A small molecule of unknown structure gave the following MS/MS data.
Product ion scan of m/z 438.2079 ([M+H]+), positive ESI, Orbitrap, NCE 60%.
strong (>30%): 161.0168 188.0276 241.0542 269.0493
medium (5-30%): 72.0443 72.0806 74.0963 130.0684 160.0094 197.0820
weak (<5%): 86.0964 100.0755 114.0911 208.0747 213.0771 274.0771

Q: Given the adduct [M+H]+, what is the neutral mass? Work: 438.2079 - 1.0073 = 437.2006 Da.
With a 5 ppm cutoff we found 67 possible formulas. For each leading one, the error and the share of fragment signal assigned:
C22H27N7OS +1.9 ppm, 100%
C21H29ClFN5O2 +2.8 ppm, 94%
C20H29FN5O3P +3.2 ppm, 95%
No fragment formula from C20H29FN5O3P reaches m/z 130.0684, yet C22H27N7OS explains it as C6H12NS+.
Result: C22H27N7OS explains the most MS/MS signal at +1.9 ppm, RDBE 13.
Assigned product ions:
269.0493 C13H9N4OS+, loss of C9H19N3
241.0542 C12H9N4S+, loss of C10H19N3O
197.0820 C11H9N4+, loss of C11H19N3OS
130.0684 C6H12NS+, loss of C16H16N6O
114.0911 C6H12NO+, loss of C16H16N6S
100.0755 C5H10NO+, loss of C17H18N6S
74.0963 C4H12N+, loss of C18H16N6OS
72.0806 C4H10N+, loss of C18H18N6OS
72.0443 C3H6NO+, loss of C19H22N6S
Substructures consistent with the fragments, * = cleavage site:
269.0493 *CCc1nc2c3ccccc3nc(SCC(*)=O)n2n1
241.0542 *CCc1nc2c3ccccc3nc(SC*)n2n1
197.0820 *CCc1nc2c3ccccc3nc(*)n2n1
114.0911 *CC(=O)N(CC)CC
Solution: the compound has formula C22H27N7OS and SMILES CCN(CC)C(=O)CSc1nc2ccccc2c2nc(CCn3nc(C)cc3C)nn12.
